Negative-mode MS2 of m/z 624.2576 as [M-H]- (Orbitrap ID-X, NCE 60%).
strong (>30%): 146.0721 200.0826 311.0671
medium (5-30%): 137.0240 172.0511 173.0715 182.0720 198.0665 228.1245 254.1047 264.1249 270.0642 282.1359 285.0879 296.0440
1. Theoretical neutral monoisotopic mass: 625.2649
2. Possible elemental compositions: C33H35N7O6 (0.0 ppm), C22H41Cl2F4N9O3 (+0.5 ppm), C25H45ClN5O9P (+0.9 ppm), C39H36FN5S (-4.3 ppm), C27H39ClF2N9O2P (+4.5 ppm); 285 CHNOPSFCl formulas within 5 ppm
3. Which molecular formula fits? C33H35N7O6
4. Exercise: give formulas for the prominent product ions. 282.1359 C15H16N5O-; 264.1249 C15H14N5-; 254.1047 C13H12N5O-; 173.0715 C10H9N2O-
5. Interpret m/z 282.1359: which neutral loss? C18H18N2O5
6. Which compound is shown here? CHMFL-BMX-078
7. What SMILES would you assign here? c1c(C(=O)Nc2ccc(C)c(NC(=O)c3cnc(Nc4ccc(C)c(NC(=O)C=C)c4)nc3NC)c2)cc(OC)c(OC)c1OC
